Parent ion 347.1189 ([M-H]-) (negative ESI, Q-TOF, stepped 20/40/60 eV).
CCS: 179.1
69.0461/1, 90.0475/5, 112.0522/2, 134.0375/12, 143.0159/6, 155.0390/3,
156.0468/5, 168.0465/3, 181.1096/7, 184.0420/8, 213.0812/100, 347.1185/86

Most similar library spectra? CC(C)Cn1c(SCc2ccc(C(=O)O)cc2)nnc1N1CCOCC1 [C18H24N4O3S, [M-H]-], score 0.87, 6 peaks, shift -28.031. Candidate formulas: C9H26ClN6O2PS (-0.7 ppm), C10H26Cl2N6OS (-1.2 ppm), C16H20N4O3S (+1.6 ppm), C15H25Cl2F3O (+7.8 ppm); 87 CHNOPSFCl formulas within 10 ppm. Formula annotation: C16H20N4O3S. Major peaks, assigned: 213.0812 C8H13N4OS-, 181.1096 C8H13N4O-, 134.0375 C6H4N3O-. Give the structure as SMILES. CCn1c(SCc2cccc(C(=O)O)c2)nnc1N1CCOCC1.
